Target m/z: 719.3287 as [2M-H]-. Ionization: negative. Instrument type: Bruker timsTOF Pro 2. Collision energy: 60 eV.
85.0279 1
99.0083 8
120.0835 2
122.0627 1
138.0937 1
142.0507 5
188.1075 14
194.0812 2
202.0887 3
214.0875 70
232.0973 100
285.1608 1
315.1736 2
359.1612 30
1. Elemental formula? C19H24N2O5
2. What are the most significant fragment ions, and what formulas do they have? 359.1612 C19H23N2O5-; 214.0875 C13H12NO2-; 188.1075 C12H14NO-
3. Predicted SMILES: CCc1ccccc1N1CC(C(=O)N2CCOC(CC(=O)O)C2)CC1=O
